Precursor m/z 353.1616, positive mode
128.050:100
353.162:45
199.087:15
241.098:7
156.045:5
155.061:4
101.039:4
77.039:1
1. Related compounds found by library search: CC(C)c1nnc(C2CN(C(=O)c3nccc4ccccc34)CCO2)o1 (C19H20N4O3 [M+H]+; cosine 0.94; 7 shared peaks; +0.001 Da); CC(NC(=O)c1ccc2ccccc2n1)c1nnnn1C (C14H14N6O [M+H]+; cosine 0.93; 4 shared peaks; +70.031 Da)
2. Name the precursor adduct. [M+H]+
3. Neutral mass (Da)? 352.1535
4. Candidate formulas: C19H20N4O3 (+2.2 ppm), C15H28O7S (-3.6 ppm), C13H22F2N4O5 (-4.3 ppm), C10H25N8O2PS (-4.4 ppm), C17H30Cl2O3 (-8.2 ppm); 57 CHNOPSFCl formulas within 10 ppm
5. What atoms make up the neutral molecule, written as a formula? C19H20N4O3
6. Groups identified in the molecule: amide, benzene ring, pyridine, morpholine
7. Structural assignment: CC(C)c1nnc(C2CN(C(=O)c3ccc4ccccc4n3)CCO2)o1
8. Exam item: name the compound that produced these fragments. 2-{2-[5-(propan-2-yl)-1,3,4-oxadiazol-2-yl]morpholine-4-carbonyl}quinoline
9. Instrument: Bruker timsTOF Pro 2
10. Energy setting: stepped 20/40/60 eV
11. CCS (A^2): 182.1
